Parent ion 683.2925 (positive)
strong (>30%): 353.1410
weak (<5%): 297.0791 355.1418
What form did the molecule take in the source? [2M+Na]+. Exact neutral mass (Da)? 330.1514. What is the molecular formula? C17H22N4OS. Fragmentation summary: 353.1410 C17H22N4NaOS+. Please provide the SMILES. CC(C)(C)n1nc(C(=O)Nc2nc(C3CC3)cs2)cc1C1CC1. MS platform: Bruker timsTOF Pro 2. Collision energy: 40 eV. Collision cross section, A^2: 276.6.
